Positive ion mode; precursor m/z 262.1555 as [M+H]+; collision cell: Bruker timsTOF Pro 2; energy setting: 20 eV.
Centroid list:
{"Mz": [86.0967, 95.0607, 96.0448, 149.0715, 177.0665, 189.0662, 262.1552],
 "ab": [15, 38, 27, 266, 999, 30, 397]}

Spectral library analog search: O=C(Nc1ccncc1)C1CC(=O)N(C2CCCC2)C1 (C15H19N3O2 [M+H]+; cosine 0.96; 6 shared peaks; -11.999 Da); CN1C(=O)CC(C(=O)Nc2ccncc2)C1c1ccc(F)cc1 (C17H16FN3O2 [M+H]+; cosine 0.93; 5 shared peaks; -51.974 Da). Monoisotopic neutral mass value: 261.1477. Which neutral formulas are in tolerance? C7H19N9S (-0.7 ppm), C14H19N3O2 (+1.9 ppm), C12H24NO3P (-4.4 ppm), C13H24ClNO2 (-5.1 ppm); 8 CHNOPSFCl formulas within 10 ppm. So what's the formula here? C14H19N3O2. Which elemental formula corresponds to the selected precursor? C14H20N3O2+. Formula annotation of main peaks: 177.0665 C9H9N2O2+; 149.0715 C8H9N2O+; 95.0607 C5H7N2+. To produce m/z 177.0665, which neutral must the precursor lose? C5H11N. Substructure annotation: amide; lactam; pyridine. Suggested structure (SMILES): CC(C)CN1CC(C(=O)Nc2ccncc2)CC1=O. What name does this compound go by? 1-(2-methylpropyl)-5-oxo-N-(pyridin-4-yl)pyrrolidine-3-carboxamide.
